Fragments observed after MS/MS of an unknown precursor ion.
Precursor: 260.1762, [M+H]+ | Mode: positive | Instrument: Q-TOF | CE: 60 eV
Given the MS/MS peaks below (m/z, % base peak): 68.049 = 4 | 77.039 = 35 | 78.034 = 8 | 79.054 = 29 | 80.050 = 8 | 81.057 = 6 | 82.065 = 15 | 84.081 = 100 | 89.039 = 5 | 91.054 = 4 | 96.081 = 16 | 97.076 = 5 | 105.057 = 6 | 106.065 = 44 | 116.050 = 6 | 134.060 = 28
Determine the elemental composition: C15H21N3O. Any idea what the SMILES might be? c1ccc(C(N)=O)cc1CN1CCN2CCCC2C1.
